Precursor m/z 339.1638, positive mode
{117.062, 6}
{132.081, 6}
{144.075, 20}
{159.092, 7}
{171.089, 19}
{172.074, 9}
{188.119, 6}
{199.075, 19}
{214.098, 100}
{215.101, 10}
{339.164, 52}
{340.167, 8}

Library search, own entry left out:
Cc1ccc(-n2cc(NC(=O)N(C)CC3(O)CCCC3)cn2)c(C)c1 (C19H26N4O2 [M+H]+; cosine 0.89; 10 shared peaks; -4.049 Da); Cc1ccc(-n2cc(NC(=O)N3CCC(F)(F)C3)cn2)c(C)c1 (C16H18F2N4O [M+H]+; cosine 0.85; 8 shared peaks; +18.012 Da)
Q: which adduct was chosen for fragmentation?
[M+H]+
Which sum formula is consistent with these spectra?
C16H20F2N4O2
Give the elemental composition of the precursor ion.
C16H21F2N4O2+
Candidate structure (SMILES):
Cc1ccc(-n2cc(NC(=O)N(CCO)CC(F)F)cn2)c(C)c1
Instrument:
Bruker timsTOF Pro 2
Collision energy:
stepped 20/40/60 eV
CCS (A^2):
184.6
